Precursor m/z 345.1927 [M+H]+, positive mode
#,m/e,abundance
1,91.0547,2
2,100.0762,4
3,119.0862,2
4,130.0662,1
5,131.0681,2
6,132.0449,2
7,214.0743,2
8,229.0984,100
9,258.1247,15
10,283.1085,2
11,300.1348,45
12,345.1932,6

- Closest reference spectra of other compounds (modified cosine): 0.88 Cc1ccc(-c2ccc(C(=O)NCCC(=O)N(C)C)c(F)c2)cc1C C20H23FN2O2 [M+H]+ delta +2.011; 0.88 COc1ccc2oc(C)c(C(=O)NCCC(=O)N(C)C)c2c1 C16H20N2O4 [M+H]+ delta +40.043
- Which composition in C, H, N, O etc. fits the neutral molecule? C18H24N4O3
- Proposed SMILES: CC(C)c1cccc(-n2cc(O)c(C(=O)NCCC(=O)N(C)C)n2)c1
- Instrument: Bruker timsTOF Pro 2
- CE: 20/40/60 eV combined
- CCS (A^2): 195.7
